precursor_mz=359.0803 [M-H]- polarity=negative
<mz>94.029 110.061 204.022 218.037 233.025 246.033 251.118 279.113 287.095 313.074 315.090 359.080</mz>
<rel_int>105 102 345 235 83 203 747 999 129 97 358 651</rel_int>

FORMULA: C18H17ClN2O4
PRECURSOR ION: C18H16ClN2O4-
FRAGMENTS: 315.090 C17H16ClN2O2-, 279.113 C17H15N2O2-, 251.118 C16H15N2O-, 218.037 C12H9ClNO-, 204.022 C11H7ClNO-
RDBE: 11
SMILES: CC(C(=O)O)N(C(=O)c1ccc(Oc2ccncc2)c(Cl)c1)C1CC1
INSTRUMENT: Bruker timsTOF Pro 2
COLLISION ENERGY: 20 eV
CCS: 204.9
